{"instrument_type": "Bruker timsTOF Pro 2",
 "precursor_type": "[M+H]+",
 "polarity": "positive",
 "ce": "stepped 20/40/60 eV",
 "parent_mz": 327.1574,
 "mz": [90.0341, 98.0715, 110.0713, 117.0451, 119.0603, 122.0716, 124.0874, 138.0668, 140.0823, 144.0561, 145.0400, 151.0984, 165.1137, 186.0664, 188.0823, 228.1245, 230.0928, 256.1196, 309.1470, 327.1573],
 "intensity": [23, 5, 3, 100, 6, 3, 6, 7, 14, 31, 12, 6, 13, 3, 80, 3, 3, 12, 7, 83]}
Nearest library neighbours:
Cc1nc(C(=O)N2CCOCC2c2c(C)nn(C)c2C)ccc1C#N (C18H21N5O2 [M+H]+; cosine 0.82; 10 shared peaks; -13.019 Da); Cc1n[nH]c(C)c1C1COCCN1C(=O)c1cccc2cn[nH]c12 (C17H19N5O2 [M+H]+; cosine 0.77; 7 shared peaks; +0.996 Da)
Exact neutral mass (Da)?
326.1491
Suggest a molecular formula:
C16H18N6O2
Precursor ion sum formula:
C16H19N6O2+
MS2 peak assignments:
188.0823 C10H10N3O+; 144.0561 C8H6N3+; 117.0451 C7H5N2+
Functional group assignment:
amide, nitrile, pyridine, morpholine
Annotation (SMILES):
CCc1n[nH]c(C2CN(C(=O)c3ccc(C#N)c(C)n3)CCO2)n1
What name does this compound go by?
6-[2-(3-ethyl-1H-1,2,4-triazol-5-yl)morpholine-4-carbonyl]-2-methylpyridine-3-carbonitrile
